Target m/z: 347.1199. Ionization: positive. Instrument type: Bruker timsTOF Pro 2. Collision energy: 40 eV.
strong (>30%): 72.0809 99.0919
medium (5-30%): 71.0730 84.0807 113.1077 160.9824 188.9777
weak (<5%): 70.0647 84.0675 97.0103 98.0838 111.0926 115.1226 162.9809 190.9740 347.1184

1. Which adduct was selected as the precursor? [M+H]+
2. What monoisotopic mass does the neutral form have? 346.1118
3. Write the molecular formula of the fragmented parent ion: C15H24ClN2O3S+
4. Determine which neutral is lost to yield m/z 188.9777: C8H18N2O
5. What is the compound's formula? C15H23ClN2O3S
6. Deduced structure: c1c(Cl)c(C)cc(OCC)c1S(=O)(=O)N1CCN(CC)CC1
7. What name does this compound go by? 1-(5-chloro-2-ethoxy-4-methylbenzenesulfonyl)-4-ethylpiperazine
